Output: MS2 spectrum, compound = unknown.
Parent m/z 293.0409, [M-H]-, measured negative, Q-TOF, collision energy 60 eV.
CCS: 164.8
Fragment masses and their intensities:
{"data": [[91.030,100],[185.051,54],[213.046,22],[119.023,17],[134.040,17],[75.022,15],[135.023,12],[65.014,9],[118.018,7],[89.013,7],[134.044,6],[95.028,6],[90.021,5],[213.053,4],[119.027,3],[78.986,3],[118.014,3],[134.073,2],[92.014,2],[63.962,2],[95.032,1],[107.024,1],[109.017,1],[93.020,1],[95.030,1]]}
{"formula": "C13H11FN2O3S", "smiles": "CS(=O)(=O)c1ccc(NC(=O)c2cccc(F)c2)cn1"}
